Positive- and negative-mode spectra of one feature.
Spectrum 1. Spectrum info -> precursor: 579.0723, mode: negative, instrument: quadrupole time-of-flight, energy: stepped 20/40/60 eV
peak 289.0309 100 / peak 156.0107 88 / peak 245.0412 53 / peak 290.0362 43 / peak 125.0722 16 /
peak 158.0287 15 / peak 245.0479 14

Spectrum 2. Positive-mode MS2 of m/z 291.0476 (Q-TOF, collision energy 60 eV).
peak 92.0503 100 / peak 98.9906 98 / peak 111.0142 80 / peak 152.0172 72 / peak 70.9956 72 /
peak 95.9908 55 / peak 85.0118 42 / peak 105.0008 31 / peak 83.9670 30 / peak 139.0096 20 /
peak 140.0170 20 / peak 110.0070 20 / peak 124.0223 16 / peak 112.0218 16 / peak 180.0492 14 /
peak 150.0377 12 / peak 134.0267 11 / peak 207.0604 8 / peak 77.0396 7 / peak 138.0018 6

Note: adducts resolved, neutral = 290.0398 from 579.0723 as [2M-H]-, 290.0403 from 291.0476 as [M+H]+.
Q: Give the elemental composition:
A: C10H14N2O4S2
Q: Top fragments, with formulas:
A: from the [M+H]+ precursor, 152.0172 C7H6NOS+; 139.0096 C6H5NOS+; 111.0142 C5H5NS+; 105.0008 C3H5O2S+; 95.9908 C4H2NS+
Q: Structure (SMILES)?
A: Cc1sc(CCNS(=O)(=O)C2CC2)nc1C(=O)O
